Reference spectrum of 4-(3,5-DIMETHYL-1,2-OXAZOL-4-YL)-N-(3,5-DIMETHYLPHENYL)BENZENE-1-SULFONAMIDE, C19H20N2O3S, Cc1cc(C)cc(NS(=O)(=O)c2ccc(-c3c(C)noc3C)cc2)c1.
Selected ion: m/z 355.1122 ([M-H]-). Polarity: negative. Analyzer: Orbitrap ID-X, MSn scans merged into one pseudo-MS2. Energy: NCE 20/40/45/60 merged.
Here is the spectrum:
120.0818	22
130.0662	58
171.0690	32
172.0768	100
222.1288	89
233.1083	28
276.1267	77
355.1122	37
